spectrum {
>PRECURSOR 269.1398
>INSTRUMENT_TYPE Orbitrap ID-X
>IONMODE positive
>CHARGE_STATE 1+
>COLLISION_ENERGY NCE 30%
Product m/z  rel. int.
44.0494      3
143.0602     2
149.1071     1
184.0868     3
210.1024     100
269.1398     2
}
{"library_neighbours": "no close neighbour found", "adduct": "[M+H]+", "candidate_formulas": "C15H16N4O (+0.4 ppm), C7H18ClFN8 (-0.7 ppm), C11H21FO6 (+1.1 ppm), C12H25FOS2 (-2.1 ppm), C12H17FN4O2 (-3.8 ppm); 7 CHNOPSFCl formulas within 5 ppm", "formula": "C15H16N4O", "precursor_ion": "C15H17N4O+", "fragments": "210.1024 C13H12N3+; 184.0868 C11H10N3+; 44.0494 C2H6N+", "smiles": "CC(=O)NC(C)c1cnn(-c2ccc(C#N)cc2)c1C"}
